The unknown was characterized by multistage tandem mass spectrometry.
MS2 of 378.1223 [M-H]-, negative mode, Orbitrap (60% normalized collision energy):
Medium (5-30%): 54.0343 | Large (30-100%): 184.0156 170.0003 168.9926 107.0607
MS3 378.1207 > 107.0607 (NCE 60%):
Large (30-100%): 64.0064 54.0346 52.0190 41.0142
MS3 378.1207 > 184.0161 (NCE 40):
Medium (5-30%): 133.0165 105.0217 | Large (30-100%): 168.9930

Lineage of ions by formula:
C18H21ClN3O4- -(C12H14ClNO4)-> C6H7N2-
1. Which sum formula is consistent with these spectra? C18H22ClN3O4
2. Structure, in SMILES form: COc1cc(CNC(=O)c2n[nH]c3c2CC(C)OC3C)cc(Cl)c1OC
